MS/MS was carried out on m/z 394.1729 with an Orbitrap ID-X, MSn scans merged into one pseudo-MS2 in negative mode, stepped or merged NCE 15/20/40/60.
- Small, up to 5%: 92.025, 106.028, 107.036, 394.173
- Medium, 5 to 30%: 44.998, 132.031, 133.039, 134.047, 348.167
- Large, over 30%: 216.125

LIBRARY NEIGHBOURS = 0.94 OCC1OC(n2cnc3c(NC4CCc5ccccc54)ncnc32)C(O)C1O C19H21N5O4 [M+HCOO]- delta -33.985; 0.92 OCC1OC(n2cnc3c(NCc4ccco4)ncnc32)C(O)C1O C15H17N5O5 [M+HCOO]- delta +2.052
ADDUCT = [M+HCOO]-
FORMULA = C16H23N5O4
NEUTRAL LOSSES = CH2O2 (formic acid from the adduct) to 348.167
DIAGNOSTIC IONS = 134.047 = deprotonated adenine
NAME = N6-Cyclohexyladenosine
SMILES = OCC1OC(n2cnc3c(NC4CCCCC4)ncnc32)C(O)C1O
